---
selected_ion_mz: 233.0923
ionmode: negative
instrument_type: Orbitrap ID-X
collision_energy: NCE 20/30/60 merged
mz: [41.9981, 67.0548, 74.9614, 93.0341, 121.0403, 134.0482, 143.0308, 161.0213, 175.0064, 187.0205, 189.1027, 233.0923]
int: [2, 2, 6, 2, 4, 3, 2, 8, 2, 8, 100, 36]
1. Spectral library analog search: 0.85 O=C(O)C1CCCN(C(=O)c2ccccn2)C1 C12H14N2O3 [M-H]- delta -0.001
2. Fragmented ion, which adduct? [M-H]-
3. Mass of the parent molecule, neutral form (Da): 234.1004
4. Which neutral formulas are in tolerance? C7H15ClN6O (0.0 ppm), C6H15N6O2P (+0.7 ppm), C10H16F2N2S (-2.8 ppm), C12H14N2O3 (-3.7 ppm), C12H17ClF2 (+3.8 ppm); 6 CHNOPSFCl formulas within 5 ppm
5. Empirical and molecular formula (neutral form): C12H14N2O3
6. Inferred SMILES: O=C(O)C1CCCN(C(=O)c2ccncc2)C1
